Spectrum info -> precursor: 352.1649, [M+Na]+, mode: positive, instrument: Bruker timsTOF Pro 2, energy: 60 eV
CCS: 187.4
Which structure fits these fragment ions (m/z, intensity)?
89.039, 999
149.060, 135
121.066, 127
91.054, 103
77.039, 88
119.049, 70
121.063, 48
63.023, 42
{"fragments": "121.066 C8H9O+, 121.063 C6H10NaO+, 91.054 C7H7+, 89.039 C7H5+, 77.039 C6H5+", "diagnostic_ions": "91.054 = benzyl/tropylium, 77.039 = phenyl", "formula": "C18H23N3O3", "smiles": "O=C1CNC(=O)N1CCCC(=O)N1CCCCCc2ccccc21", "name": "3-[4-(1,2,3,4,5,6-hexahydro-1-benzazocin-1-yl)-4-oxobutyl]imidazolidine-2,4-dione"}
